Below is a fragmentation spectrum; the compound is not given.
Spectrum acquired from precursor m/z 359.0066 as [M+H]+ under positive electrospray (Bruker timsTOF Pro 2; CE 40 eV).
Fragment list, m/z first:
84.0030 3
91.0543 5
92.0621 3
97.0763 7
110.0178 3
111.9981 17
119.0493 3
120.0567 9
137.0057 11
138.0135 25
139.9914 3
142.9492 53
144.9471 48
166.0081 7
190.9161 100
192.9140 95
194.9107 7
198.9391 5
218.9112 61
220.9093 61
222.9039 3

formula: C13H15BrN2O3S
smiles: CCOc1ccc(Br)cc1S(=O)(=O)n1nc(C)cc1C
